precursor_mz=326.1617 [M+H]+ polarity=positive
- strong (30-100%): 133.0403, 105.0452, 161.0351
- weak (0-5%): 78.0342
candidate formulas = C17H19N5O2 (+1.7 ppm), C9H20F5N5O2 (+2.2 ppm), C14H23ClF3N3 (+3.6 ppm), C9H24ClN9S (-6.0 ppm); 31 CHNOPSFCl formulas within 10 ppm
formula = C17H19N5O2
fragments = 161.0351 C8H5N2O2+; 133.0403 C7H5N2O+; 105.0452 C6H5N2+
groups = amide; benzene ring; imidazole; pyrazole
smiles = O=C(NCc1cc[nH]n1)c1ccc2c(c1)[nH]c(=O)n2C1CCCC1
instrument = Bruker timsTOF Pro 2
collision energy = 60 eV
ccs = 184.9
